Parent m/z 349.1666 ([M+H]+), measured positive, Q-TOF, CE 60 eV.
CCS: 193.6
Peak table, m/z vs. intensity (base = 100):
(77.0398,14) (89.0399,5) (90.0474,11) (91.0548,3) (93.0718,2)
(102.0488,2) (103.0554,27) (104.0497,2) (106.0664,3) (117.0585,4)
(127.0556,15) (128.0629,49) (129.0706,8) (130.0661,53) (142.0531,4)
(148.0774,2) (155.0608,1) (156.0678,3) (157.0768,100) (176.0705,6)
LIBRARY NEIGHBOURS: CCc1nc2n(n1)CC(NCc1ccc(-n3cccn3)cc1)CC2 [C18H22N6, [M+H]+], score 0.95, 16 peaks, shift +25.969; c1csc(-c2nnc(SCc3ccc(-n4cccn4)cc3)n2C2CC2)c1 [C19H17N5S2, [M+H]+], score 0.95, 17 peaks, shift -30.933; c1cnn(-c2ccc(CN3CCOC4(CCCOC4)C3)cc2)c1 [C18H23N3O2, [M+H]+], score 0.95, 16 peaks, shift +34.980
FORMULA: C20H20N4O2
FRAGMENTS: 176.0705 C10H10NO2+; 157.0768 C10H9N2+; 142.0531 C9H6N2+; 130.0661 C9H8N+; 117.0585 C8H7N+; 90.0474 C7H6+; 89.0399 C7H5+; 77.0398 C6H5+
DIAGNOSTIC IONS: 91.0548 = benzyl/tropylium; 77.0398 = phenyl
GROUPS: amide, benzene ring, pyridine, pyrazole
SMILES: O=C(NCc1ccc(-n2cccn2)cc1)c1cc2c([nH]c1=O)CCCC2
